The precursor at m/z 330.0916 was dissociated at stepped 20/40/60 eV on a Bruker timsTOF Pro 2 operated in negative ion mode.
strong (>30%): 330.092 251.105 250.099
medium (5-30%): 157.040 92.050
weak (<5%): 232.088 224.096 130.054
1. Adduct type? [M-H]-
2. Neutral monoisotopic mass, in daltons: 331.0991
3. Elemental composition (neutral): C16H17N3O3S
4. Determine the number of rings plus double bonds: 10
5. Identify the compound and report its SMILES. c1cc(C)ncc1C(=O)Nc1cccc2c1CCN2S(C)(=O)=O
6. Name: N-(1-methanesulfonyl-2,3-dihydro-1H-indol-4-yl)-6-methylpyridine-3-carboxamide
